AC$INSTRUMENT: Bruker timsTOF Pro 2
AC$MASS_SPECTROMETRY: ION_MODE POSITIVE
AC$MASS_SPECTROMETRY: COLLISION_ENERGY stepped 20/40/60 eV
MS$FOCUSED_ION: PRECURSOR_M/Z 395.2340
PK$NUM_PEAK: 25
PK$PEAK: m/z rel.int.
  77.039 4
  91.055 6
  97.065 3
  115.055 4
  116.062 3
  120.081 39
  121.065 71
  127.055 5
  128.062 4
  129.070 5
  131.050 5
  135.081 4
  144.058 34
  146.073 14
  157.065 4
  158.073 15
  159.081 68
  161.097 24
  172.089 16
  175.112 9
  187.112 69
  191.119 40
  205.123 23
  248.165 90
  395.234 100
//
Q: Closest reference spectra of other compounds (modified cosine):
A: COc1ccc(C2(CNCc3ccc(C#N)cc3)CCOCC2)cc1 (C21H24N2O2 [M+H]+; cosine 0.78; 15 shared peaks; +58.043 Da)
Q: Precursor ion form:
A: [M+H]+
Q: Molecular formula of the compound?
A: C24H30N2O3
Q: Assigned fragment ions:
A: 248.165 C15H22NO2+, 187.112 C13H15O+, 121.065 C8H9O+
Q: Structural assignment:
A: COc1ccc(C2(CNC(C)C(=O)N3CCc4ccccc43)CCOCC2)cc1
